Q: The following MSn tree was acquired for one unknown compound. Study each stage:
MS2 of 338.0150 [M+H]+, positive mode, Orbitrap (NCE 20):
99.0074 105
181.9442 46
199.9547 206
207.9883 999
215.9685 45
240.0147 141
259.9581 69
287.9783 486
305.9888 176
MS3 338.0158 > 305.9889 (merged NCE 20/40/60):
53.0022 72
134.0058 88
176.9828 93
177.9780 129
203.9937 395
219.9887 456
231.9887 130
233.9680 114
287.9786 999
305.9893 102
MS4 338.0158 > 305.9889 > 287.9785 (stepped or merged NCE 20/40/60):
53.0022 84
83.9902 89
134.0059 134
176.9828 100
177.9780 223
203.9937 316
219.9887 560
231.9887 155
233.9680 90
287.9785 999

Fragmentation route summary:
C14H12NO5S2+ -(CH4O)-> C13H8NO4S2+ -(H2O)-> C13H6NO3S2+
{"formula": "C14H11NO5S2", "smiles": "COC(=O)c1sc(-c2cccs2)cc1NC(=O)C=CC(=O)O"}
